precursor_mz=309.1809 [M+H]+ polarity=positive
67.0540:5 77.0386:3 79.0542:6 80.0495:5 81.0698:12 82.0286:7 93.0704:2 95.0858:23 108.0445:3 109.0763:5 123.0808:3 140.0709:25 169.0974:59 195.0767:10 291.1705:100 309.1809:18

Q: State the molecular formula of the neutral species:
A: C16H24N2O4
Q: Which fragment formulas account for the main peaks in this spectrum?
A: 291.1705 C16H23N2O3+, 169.0974 C8H13N2O2+, 140.0709 C7H10NO2+
Q: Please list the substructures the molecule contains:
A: amide, alcohol, methoxy
Q: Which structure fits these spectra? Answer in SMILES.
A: COCc1cc(C2CN(C(=O)CC3CCCCC3O)C2)no1
Q: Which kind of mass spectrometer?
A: Bruker timsTOF Pro 2
Q: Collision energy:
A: stepped 20/40/60 eV
Q: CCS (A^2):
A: 180.0
